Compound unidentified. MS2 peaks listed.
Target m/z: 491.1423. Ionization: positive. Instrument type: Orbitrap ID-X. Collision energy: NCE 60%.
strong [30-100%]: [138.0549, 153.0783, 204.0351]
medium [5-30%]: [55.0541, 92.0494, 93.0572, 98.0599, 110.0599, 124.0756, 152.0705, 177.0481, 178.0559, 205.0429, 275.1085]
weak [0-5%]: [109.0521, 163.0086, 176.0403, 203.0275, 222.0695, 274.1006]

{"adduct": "[M+H]+", "formula": "C22H26N4O5S2", "smiles": "COc1ccc(NS(=O)(=O)c2cc(-c3nc(C)c(C(=O)N4CCCC4)s3)n(C)c2)c(OC)c1"}
